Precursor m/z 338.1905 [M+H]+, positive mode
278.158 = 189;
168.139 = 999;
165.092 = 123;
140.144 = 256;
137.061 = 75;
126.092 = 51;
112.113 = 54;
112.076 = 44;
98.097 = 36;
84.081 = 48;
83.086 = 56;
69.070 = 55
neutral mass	337.1824
formula	C17H27N3O2S
smiles	CCCC1CCCN(C(=O)CC(NC(N)=O)c2cccs2)CC1
instrument	Bruker timsTOF Pro 2
collision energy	stepped 20/40/60 eV
ccs	183.7
